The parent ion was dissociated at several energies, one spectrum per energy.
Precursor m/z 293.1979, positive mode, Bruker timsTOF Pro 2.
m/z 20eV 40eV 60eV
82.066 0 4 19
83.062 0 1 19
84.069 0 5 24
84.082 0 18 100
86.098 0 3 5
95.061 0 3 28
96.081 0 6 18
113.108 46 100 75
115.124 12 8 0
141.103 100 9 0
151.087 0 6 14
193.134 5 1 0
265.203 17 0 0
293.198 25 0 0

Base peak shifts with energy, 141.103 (C7H13N2O+) first, then 84.082 (C5H10N+) at the top of the ramp.
adduct: [M+H]+
fragments: 265.203 C14H25N4O+; 151.087 C8H11N2O+; 141.103 C7H13N2O+; 115.124 C6H15N2+; 113.108 C6H13N2+; 96.081 C6H10N+; 95.061 C5H7N2+; 84.082 C5H10N+
formula: C15H24N4O2
name: 3-ethyl-4-{[(2R,3S)-2-(1-methyl-1H-pyrazol-5-yl)oxolan-3-yl]methyl}piperazin-2-one
smiles: CCC1C(=O)NCCN1CC1CCOC1c1ccnn1C
